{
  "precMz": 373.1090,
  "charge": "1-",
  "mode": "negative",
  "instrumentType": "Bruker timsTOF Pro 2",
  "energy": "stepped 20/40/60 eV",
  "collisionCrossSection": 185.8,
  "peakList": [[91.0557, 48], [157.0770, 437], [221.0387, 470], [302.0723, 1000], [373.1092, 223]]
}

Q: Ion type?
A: [M-H]-
Q: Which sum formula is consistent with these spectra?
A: C16H18N6O3S
Q: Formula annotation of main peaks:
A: 302.0723 C13H12N5O2S-, 221.0387 C10H9N2O2S-, 157.0770 C10H9N2-, 91.0557 C7H7-
Q: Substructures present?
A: amide, sulfonamide, benzene ring, pyrazole
Q: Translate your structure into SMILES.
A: NC(=O)CCn1ccc(NS(=O)(=O)c2cnn(Cc3ccccc3)c2)n1
